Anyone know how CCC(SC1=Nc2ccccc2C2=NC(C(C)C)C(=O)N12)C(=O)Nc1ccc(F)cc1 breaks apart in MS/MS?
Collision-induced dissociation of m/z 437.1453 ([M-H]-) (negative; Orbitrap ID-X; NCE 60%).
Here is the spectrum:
110.0407  7% <C6H5FN-> / 176.0284  15% <C8H6N3S-> / 199.0381  8% / 215.0157  44% <C10H5N3OS-> / 216.0233  16% <C10H6N3OS-> / 242.0388  8% <C12H8N3OS-> / 242.0933  16% / 253.0897  12% / 258.0706  100% <C13H12N3OS-> / 291.0694  13% / 292.0772  14% / 335.1326  15% <C19H19N4S->
